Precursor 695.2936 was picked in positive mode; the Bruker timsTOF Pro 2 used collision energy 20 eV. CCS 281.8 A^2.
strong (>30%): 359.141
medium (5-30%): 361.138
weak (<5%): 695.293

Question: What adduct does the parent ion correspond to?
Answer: [2M+Na]+
Question: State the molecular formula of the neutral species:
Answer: C17H24N2O3S
Question: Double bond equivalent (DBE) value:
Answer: 7
